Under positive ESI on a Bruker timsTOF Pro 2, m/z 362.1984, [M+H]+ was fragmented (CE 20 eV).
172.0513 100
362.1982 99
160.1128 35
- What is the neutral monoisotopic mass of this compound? 361.1903
- Formula: C21H23N5O
- Give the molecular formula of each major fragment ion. 172.0513 C9H6N3O+, 160.1128 C11H14N+
- How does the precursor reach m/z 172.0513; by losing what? C12H18N2
- Record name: N-methyl-N-(1-phenylpiperidin-3-yl)-2-(1H-pyrazol-1-yl)pyridine-3-carboxamide
- Molecular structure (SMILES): CN(C(=O)c1cccnc1-n1cccn1)C1CCCN(c2ccccc2)C1
